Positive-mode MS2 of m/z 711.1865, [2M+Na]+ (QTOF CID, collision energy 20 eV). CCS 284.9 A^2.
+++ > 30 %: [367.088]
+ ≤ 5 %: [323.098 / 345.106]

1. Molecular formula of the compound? C15H15F3N2O4
2. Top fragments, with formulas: 367.088 C15H15F3N2NaO4+
